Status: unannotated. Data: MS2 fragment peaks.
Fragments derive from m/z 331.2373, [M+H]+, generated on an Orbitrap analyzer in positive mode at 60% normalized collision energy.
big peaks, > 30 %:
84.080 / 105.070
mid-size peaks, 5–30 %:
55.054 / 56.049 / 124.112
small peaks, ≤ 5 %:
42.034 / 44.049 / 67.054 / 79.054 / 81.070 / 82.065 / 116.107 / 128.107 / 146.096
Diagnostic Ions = 84.080 = tetrahydropyridinium (piperidine type)
Formula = C20H30N2O2
Rdbe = 7
Smiles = COC1CCN(C2CCN(C(=O)Cc3cccc(C)c3)CC2)CC1
